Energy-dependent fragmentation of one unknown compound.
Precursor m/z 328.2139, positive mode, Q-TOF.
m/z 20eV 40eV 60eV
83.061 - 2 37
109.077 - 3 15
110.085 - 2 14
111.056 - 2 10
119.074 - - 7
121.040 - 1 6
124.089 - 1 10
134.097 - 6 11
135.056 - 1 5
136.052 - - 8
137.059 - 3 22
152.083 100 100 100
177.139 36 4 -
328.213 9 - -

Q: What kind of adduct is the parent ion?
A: [M+H]+
Q: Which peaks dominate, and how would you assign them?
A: 177.139 C11H17N2+, 152.083 C7H10N3O+, 137.059 C6H7N3O+, 134.097 C9H12N+, 124.089 C6H10N3+, 110.085 C6H10N2+, 109.077 C6H9N2+, 83.061 C4H7N2+
Q: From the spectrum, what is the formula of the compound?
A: C18H25N5O
Q: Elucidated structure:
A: Cc1ccccc1N1CCN(C(=O)Nc2c(C)nn(C)c2C)CC1
